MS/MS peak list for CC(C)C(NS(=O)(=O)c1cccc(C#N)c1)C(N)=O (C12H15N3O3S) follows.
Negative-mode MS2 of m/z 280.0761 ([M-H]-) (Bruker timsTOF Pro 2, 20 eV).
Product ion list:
#1 280.0761 | 100 "C12H14N3O3S-"
#2 216.1142 | 54
#3 165.9968 | 27 "C7H4NO2S-"
#4 181.0079 | 9 "C7H5N2O2S-"
#5 117.0462 | 6
#6 102.0350 | 3 "C7H4N-"
#7 237.0226 | 2 "C9H7N3O3S-"
